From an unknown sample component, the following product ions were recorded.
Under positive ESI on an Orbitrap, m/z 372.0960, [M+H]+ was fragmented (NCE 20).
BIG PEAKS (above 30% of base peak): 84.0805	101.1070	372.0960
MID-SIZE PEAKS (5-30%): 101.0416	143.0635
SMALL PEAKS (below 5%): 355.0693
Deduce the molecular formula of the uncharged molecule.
C14H15F6N3S
Write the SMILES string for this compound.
FC(F)(F)c1cc(NC(=S)NCC2CCCN2)cc(C(F)(F)F)c1
